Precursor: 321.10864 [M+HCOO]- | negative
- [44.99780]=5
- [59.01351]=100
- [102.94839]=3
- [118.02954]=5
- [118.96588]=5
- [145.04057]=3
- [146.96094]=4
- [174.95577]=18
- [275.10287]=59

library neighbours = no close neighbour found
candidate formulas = C10H20F3O3P (+0.8 ppm), C14H16N2O4 (-2.1 ppm), C9H16F4N2O3 (+2.7 ppm), C6H18ClFN6O3 (-3.1 ppm), C13H19F2O2P (+4.9 ppm); 12 CHNOPSFCl formulas within 5 ppm
formula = C14H16N2O4
fragments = 275.10287 C14H15N2O4-, 145.04057 C8H5N2O-, 118.02954 C7H4NO-, 59.01351 C2H3O2-, 44.99780 CHO2-
class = Benzopyrans / 1-benzopyrans
smiles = CC(=O)N(O)C1c2cc(C#N)ccc2OC(C)(C)C1O
instrument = Orbitrap ID-X
collision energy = merged NCE 15/20/60
